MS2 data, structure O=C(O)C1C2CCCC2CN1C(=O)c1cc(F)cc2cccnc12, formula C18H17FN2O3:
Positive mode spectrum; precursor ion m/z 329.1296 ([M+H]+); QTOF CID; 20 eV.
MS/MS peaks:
110.0970 (0.16)  174.0360 (0.45)  192.0460 (0.09)  193.1015 (0.03)  272.0688 (0.04)  283.1247 (0.97)  311.1190 (0.03)  329.1301 (1.00)
CCS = 170.3
